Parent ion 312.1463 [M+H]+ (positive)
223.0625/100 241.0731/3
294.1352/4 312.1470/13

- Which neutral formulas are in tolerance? C13H26FNO2S2 (+0.4 ppm), C16H17N5O2 (+2.6 ppm), C10H19F2N5O4 (-4.8 ppm), C11H17F4N5O (+6.8 ppm), C13H23F2NO3S (+7.6 ppm); 28 CHNOPSFCl formulas within 10 ppm
- Provide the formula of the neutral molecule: C16H17N5O2
- Fragment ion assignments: 294.1352 C16H16N5O+, 223.0625 C12H7N4O+
- Molecular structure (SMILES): CC(CCO)NC(=O)c1cnn2c(-c3cccnc3)ccnc12
- Which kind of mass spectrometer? Bruker timsTOF Pro 2
- Energy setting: 20 eV
- CCS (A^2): 174.6
